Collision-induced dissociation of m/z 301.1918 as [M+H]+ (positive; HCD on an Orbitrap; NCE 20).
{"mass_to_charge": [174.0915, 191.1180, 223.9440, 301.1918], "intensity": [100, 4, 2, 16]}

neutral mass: 300.1838
formula: C18H24N2O2
fragments: 191.1180 C11H15N2O+; 174.0915 C11H12NO+
rdbe: 8
smiles: Cc1ccc(N2CC(NC(=O)C3CCCCC3)CC2=O)cc1
